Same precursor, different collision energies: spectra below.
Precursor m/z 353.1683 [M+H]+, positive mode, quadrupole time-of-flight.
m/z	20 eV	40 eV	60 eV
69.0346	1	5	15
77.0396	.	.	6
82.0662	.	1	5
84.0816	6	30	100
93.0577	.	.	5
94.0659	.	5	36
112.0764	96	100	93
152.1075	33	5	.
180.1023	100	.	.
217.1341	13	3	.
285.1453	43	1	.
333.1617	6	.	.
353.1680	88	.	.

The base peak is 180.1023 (C10H14NO2+) when the collision energy is low and 84.0816 (C5H10N+) when it is high.
formula	C18H22F2N2O3
smiles	Cc1ccc(NC(=O)C2CCN(C(=O)C3CC3)CC2)cc1OC(F)F
